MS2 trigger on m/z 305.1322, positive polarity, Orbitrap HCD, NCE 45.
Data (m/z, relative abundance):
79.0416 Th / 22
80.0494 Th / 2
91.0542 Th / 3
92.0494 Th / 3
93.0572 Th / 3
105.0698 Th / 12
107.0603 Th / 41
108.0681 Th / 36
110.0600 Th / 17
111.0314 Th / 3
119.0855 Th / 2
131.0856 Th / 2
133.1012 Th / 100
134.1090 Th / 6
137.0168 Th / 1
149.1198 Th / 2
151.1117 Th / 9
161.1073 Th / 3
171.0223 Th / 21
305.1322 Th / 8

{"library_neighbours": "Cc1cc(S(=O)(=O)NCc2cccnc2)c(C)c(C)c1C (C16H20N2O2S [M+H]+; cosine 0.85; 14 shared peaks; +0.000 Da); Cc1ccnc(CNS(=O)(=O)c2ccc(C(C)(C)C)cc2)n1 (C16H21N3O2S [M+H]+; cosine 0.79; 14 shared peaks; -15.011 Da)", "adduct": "[M+H]+", "candidate_formulas": "C16H20N2O2S (+1.2 ppm), C13H21FN2O3S (-2.5 ppm), C15H22ClFO3 (+2.5 ppm), C14H25O3PS (-4.2 ppm); 22 CHNOPSFCl formulas within 5 ppm", "formula": "C16H20N2O2S", "fragments": "171.0223 C6H7N2O2S+, 133.1012 C10H13+, 108.0681 C6H8N2+, 107.0603 C6H7N2+, 79.0416 C5H5N+", "smiles": "Cc1cc(C)c(C)c(S(=O)(=O)NCc2ccccn2)c1C"}
